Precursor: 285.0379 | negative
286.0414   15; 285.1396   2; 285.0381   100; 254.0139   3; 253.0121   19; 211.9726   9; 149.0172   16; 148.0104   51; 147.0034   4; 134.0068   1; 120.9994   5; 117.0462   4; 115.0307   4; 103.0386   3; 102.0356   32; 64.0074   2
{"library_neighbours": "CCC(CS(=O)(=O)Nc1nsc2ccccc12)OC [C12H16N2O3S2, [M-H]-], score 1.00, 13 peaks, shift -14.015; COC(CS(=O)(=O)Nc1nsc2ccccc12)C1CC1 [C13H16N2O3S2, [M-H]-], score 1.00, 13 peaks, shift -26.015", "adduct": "[M-H]-", "neutral_mass": "286.0446", "candidate_formulas": "C11H14N2O3S2 (+2.1 ppm), C14H10F4S (+4.3 ppm), C10H10F4O5 (-4.4 ppm), C11H14F4S2 (-7.4 ppm), C11H11FN2O4S (+9.9 ppm); 53 CHNOPSFCl formulas within 10 ppm", "formula": "C11H14N2O3S2", "fragments": "253.0121 C10H9N2O2S2-, 211.9726 C7H4N2O2S2-, 148.0104 C7H4N2S-, 147.0034 C7H3N2S-", "neutral_losses": "CH4O (methanol) to 253.0121", "smiles": "COC(C)CS(=O)(=O)Nc1nsc2ccccc12", "instrument": "Bruker timsTOF Pro 2", "collision_energy": "stepped 20/40/60 eV", "ccs": "161.6"}
